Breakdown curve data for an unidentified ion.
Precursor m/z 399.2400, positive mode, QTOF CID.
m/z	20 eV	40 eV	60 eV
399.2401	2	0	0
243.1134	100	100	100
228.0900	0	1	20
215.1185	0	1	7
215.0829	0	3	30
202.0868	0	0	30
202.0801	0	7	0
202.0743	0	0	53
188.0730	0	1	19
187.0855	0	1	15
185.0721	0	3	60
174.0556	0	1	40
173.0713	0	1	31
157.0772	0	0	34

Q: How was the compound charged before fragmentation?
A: [M+H]+
Q: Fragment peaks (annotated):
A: 243.1134 C14H15N2O2+; 228.0900 C13H12N2O2+; 215.0829 C12H11N2O2+; 202.0743 C11H10N2O2+; 187.0855 C11H11N2O+; 185.0721 C11H9N2O+; 173.0713 C10H9N2O+; 157.0772 C10H9N2+
Q: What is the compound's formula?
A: C22H30N4O3
Q: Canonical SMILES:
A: C1CCOc2ccc(-c3nn(C)cc3CNCC3CN(C4CC4)CCO3)cc2O1
